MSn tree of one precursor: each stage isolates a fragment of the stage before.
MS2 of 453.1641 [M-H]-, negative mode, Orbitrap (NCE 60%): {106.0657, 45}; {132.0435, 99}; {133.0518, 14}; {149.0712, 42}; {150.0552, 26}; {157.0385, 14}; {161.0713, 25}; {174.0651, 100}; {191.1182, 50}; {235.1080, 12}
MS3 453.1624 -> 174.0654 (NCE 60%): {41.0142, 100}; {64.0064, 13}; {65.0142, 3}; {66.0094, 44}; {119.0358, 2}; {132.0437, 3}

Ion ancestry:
C20H21N8O5- -(C13H15N2O5)-> C7H6N6-
Q: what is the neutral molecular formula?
C20H22N8O5
What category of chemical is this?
Organic acids and derivatives > Carboxylic acids and derivatives > Amino acids, peptides, and analogues
What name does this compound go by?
methotrexate
Annotation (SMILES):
CN(Cc1cnc2nc(N)nc(N)c2n1)c1ccc(C(=O)NC(CCC(=O)O)C(=O)O)cc1
